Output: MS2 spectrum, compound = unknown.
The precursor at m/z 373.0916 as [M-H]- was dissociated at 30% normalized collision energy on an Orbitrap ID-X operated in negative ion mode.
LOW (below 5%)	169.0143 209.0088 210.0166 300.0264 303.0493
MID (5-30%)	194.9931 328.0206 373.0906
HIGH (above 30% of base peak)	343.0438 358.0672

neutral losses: CH3 (a methyl radical) to 358.0672
formula: C19H18O8
class: O-methylated flavonoids
smiles: COc1cccc(O)c1-c1cc(=O)c2c(O)c(OC)c(OC)c(OC)c2o1
name: Skullcapflavone II
main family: Lamiaceae
